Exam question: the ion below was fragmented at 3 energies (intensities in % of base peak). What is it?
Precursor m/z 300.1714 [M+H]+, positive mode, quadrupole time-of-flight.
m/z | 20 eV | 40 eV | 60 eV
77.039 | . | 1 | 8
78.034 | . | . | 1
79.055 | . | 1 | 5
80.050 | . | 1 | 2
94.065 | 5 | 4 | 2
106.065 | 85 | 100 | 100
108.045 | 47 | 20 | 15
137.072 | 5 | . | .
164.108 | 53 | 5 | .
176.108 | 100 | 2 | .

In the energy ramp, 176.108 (C11H14NO+) starts as the base peak and 106.065 (C7H8N+) ends as it.
FRAGMENTS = 176.108 C11H14NO+; 164.108 C10H14NO+; 108.045 C6H6NO+; 106.065 C7H8N+
FORMULA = C17H21N3O2
SMILES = C(=O)(NCc1ccc(NC(=O)C(C)C)cc1)c1cccn1C
